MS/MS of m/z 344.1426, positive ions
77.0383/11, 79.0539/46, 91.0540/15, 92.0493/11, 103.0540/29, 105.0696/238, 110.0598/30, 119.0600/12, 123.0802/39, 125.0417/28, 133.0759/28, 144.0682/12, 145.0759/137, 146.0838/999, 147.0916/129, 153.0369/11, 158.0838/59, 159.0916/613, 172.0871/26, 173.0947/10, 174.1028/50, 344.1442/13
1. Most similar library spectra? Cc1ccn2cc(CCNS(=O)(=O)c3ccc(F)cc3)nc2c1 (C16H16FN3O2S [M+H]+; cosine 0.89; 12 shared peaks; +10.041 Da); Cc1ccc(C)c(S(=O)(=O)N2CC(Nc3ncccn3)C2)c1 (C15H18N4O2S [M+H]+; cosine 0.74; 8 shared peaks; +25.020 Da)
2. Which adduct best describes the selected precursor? [M+H]+
3. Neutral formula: C18H21N3O2S
4. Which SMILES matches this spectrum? Cc1ccc(S(=O)(=O)NCCc2cn3cccc(C)c3n2)c(C)c1
5. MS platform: Orbitrap ID-X
6. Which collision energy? 60% (normalized)
